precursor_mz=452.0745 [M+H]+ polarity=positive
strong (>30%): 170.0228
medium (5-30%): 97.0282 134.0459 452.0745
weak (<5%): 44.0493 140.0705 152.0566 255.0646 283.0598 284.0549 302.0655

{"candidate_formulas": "C13H18ClN7O7S (-1.0 ppm), C11H15Cl2F4N9O2 (+2.3 ppm), C11H17ClF3N7O5S (+4.4 ppm); 169 CHNOPSFCl formulas within 5 ppm", "formula": "C13H18ClN7O7S", "fragments": "302.0655 C10H13ClN5O4+; 170.0228 C5H5ClN5+; 134.0459 C5H4N5+; 97.0282 C5H5O2+", "class": "Purine nucleosides", "smiles": "CC(N)C(=O)NS(=O)(=O)OCC1OC(n2cnc3c(N)nc(Cl)nc32)C(O)C1O", "name": "Ascamycin", "main_genus": "Streptomyces", "instrument": "Orbitrap ID-X", "collision_energy": "merged NCE 15/20/60"}
